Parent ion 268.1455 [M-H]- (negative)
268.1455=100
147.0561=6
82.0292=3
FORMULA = C16H19N3O
FRAGMENTS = 147.0561 C8H7N2O-
SMILES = Cc1ccc(NC(=O)C2CC2c2cncn2C)cc1C
NAME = rac-(1R,2R)-N-(3,4-dimethylphenyl)-2-(1-methyl-1H-imidazol-5-yl)cyclopropane-1-carboxamide
INSTRUMENT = Orbitrap ID-X
COLLISION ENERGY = NCE 20%
